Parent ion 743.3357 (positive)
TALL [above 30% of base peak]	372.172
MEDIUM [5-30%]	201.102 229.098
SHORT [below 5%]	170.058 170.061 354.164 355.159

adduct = [2M+H]+
formula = C23H21N3O2
precursor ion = C46H43N6O4+
fragments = 372.172 C23H22N3O2+; 229.098 C13H13N2O2+; 201.102 C12H13N2O+
smiles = CC(C)c1ccc2nc(CC(=O)Nc3cccc4ccccc34)[nH]c(=O)c2c1
instrument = Bruker timsTOF Pro 2
collision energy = stepped 20/40/60 eV
ccs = 271.8
